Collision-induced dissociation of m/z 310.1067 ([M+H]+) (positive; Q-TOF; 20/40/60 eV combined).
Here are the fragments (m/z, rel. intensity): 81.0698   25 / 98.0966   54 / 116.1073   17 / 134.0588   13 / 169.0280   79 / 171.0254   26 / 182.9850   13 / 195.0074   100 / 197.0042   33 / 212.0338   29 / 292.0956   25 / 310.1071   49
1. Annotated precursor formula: C13H17ClN5O2+
2. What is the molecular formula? C13H16ClN5O2
3. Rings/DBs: 8
4. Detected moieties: alcohol, urea, pyridine, aryl chloride
5. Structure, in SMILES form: O=C(Nc1nc2ccc(Cl)cn2n1)NC1CCCCC1O
